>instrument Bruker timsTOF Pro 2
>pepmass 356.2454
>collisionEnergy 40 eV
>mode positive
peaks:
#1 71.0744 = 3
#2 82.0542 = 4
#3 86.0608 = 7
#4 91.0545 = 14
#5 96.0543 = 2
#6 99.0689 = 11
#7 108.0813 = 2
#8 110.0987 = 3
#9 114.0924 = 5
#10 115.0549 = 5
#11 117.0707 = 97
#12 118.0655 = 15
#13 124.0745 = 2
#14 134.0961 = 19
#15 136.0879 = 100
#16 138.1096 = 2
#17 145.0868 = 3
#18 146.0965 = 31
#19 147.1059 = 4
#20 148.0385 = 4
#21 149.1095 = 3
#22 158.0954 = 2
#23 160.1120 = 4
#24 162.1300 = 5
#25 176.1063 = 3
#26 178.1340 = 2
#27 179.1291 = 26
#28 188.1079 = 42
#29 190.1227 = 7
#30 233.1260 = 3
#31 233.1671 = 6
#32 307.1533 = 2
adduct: [M+H]+
formula: C20H29N5O
smiles: Cc1nnc(CN(C)CC2OCCN(C)C2c2ccccc2)n1C1CC1
